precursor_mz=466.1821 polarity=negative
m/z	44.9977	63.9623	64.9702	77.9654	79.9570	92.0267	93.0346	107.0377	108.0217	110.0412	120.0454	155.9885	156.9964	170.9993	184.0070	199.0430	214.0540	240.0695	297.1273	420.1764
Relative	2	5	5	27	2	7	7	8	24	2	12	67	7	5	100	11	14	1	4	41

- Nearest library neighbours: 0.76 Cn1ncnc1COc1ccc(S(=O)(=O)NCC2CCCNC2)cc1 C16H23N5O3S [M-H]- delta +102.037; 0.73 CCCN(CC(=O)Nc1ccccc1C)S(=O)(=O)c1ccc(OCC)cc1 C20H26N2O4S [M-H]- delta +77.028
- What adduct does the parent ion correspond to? [M+HCOO]-
- Neutral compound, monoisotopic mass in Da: 421.1835
- Provide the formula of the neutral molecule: C21H28FN3O3S
- SMILES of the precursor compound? CCCOc1ccc(S(=O)(=O)NCCN2CCN(c3ccc(F)cc3)CC2)cc1
- Instrument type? Orbitrap ID-X, MSn scans merged into one pseudo-MS2
- Which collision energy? merged NCE 15/20/40/60
